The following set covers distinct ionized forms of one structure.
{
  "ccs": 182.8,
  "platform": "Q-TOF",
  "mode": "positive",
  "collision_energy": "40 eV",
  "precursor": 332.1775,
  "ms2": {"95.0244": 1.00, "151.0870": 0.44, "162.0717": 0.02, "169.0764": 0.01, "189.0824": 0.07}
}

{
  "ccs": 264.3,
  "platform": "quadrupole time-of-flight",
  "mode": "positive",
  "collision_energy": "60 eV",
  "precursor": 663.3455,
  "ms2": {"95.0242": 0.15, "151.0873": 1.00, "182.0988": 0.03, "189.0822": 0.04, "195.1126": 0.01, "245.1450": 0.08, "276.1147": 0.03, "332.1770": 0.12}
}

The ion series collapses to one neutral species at 331.1702 from 332.1775 as [M+H]+; 331.1691 from 663.3455 as [2M+H]+.
Neutral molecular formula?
C18H22FN3O2
Fragment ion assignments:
from the [2M+H]+ precursor, 332.1770 C18H23FN3O2+; 95.0242 C4H3N2O+
Structure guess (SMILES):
CC(C)Cn1cc(C(=O)N2CCOC(c3cccc(F)c3)C2)cn1
